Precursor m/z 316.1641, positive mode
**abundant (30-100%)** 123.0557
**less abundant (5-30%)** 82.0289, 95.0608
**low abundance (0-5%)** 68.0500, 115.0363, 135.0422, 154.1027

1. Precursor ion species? [M+H]+
2. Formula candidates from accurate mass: C10H18FN9O2 (+0.2 ppm), C11H22N7O2P (-1.4 ppm), C15H20F3N3O (+3.1 ppm); 32 CHNOPSFCl formulas within 10 ppm
3. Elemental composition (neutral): C15H20F3N3O
4. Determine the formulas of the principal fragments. 123.0557 C6H7N2O+, 95.0608 C5H7N2+, 82.0289 C4H4NO+
5. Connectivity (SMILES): Cc1nc(C(=O)N2CCC(C(F)(F)F)C3(CCC3)C2)c(C)[nH]1
6. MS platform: Bruker timsTOF Pro 2
7. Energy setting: 60 eV
8. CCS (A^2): 172.0
